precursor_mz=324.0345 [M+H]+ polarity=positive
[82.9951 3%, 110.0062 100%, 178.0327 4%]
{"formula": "C12H12F3NO2S2", "fragments": "178.0327 C9H8NOS+; 110.0062 C5H4NS+", "smiles": "Cc1oc(-c2ccsc2)nc1CSCC(O)C(F)(F)F", "instrument": "Bruker timsTOF Pro 2", "collision_energy": "60 eV"}
